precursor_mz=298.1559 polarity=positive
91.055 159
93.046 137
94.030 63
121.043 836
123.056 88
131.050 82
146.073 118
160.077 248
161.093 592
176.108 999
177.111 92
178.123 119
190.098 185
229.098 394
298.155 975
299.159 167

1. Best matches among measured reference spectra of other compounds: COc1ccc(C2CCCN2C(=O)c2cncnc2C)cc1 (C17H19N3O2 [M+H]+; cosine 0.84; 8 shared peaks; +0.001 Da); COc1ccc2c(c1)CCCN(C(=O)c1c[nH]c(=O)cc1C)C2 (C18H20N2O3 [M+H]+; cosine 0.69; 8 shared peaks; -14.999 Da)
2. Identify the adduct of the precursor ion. [M+H]+
3. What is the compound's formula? C17H19N3O2
4. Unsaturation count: 10
5. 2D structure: C1CCN(C(=O)c2cncnc2C)C1c1ccccc1OC
6. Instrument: Bruker timsTOF Pro 2
7. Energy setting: 20/40/60 eV combined
8. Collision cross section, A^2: 165.5
